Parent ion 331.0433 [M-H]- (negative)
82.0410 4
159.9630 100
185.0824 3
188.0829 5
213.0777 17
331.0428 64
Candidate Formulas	C9H17FN2O6S2 (-1.9 ppm), C15H13ClN4OS (+2.2 ppm), C11H9N8O3P (-8.9 ppm); 103 CHNOPSFCl formulas within 10 ppm
Formula	C15H13ClN4OS
Fragments	213.0777 C11H9N4O-; 159.9630 C5H3ClNOS-; 82.0410 C3H4N3-
Smiles	Cc1nc(C(NC(=O)c2ccc(Cl)s2)c2ccccc2)n[nH]1
Instrument	Bruker timsTOF Pro 2
Collision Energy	20 eV
Ccs	179.7
